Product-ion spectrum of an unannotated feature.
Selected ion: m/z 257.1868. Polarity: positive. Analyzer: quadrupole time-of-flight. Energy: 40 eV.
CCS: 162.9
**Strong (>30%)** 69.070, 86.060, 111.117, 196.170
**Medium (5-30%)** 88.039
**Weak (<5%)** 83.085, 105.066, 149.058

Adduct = [M+H]+
Formula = C13H24N2O3
Smiles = CC1(C)CCCCC1CC(=O)NCCOC(N)=O
Name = 2-[2-(2,2-dimethylcyclohexyl)acetamido]ethyl carbamate
